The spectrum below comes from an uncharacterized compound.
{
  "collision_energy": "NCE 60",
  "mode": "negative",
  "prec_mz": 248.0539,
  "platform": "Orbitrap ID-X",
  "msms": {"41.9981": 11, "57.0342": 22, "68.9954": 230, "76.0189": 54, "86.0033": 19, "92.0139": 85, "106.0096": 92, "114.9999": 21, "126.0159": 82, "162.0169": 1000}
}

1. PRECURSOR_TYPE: [M-H]-
2. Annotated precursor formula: C10H9F3NO3-
3. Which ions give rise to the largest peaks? 162.0169 C6H3F3NO-; 126.0159 C6H2F2N-; 92.0139 C5H2NO-; 76.0189 C5H2N-; 68.9954 CF3-
4. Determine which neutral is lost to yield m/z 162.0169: C4H6O2
5. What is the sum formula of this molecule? C10H10F3NO3
6. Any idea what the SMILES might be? CC(C)Oc1nc(C(F)(F)F)ccc1C(=O)O
